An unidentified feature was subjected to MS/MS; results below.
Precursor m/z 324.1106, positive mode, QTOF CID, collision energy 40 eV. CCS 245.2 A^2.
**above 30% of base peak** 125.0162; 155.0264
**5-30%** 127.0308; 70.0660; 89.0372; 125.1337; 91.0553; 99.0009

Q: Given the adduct [M+H]+, what is the neutral mass? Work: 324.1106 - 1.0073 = 323.1033 Da.
Mass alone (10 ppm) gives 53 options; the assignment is C15H18ClN3O3, error -1.1 ppm, RDBE 8.
Working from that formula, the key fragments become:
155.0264 C8H8ClO+, loss of C7H11N3O2
127.0308 C7H8Cl+, loss of C8H11N3O3
125.0162 C7H6Cl+, loss of C8H13N3O3; chlorobenzyl
89.0372 C7H5+, loss of C8H14ClN3O3
70.0660 C4H8N+, loss of C11H11ClN2O3
Substructure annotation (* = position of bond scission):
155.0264 *Cc1cc(Cl)ccc1OC
127.0308 *Cc1cc(Cl)ccc1*
125.0162 *Cc1cc(Cl)ccc1*
70.0660 *CN(*)C1CC1
Our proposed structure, c1(CNC(=O)N2CC(=O)N(C3CC3)C2)cc(Cl)ccc1OC, matches the formula C15H18ClN3O3.
